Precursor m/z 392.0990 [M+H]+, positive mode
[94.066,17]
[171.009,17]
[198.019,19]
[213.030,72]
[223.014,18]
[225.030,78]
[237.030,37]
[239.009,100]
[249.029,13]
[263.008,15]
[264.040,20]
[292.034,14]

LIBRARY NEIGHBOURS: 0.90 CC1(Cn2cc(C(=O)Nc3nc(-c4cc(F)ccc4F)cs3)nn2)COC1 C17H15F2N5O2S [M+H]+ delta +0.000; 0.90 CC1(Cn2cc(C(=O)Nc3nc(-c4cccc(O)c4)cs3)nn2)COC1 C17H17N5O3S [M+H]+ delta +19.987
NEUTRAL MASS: 391.0915
FORMULA: C17H15F2N5O2S
FRAGMENTS: 239.009 C10H5F2N2OS+, 223.014 C10H5F2N2S+, 213.030 C9H7F2N2S+, 198.019 C9H6F2NS+
SMILES: CC1(Cn2cc(C(=O)Nc3nc(-c4ccc(F)c(F)c4)cs3)nn2)COC1
INSTRUMENT: Bruker timsTOF Pro 2
COLLISION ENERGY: 40 eV
CCS: 196.3
